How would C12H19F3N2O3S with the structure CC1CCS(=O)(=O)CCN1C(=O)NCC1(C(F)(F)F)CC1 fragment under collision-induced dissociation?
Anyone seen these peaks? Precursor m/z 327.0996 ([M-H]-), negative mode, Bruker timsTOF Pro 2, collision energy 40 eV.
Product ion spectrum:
small [≤ 5 %] at m/z 82.0657 [C5H8N-].
medium [5–30 %] at m/z 90.9863 [C2H3O2S-], 98.0977 [C6H12N-], 64.9718 [HO2S-].
large [> 30 %] at m/z 162.0595 [C6H12NO2S-], 63.9635 [O2S-].
CCS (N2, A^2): 167.2
